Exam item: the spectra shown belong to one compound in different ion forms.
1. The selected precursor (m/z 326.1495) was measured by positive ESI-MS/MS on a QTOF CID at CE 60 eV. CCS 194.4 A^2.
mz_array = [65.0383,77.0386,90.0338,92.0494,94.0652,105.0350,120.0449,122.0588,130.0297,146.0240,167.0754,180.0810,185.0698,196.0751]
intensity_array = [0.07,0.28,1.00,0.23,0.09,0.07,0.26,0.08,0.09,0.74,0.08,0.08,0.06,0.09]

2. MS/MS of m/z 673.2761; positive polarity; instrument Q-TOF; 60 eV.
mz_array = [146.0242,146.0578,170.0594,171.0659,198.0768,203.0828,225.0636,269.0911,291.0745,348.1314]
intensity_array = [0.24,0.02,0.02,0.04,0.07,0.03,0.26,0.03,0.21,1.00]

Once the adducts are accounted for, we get 325.1422 from 326.1495 as [M+H]+; 325.1434 from 673.2761 as [2M+Na]+.
Top-ranked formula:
C18H19N3O3
Label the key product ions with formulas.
from the [2M+Na]+ precursor, 348.1314 C18H19N3NaO3+; 291.0745 C15H12N2NaO3+; 225.0636 C11H10N2NaO2+; 146.0242 C8H4NO2+
Annotation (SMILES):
O=C(NC1CC1)c1ccccc1NC(=O)c1noc2c1CCCC2
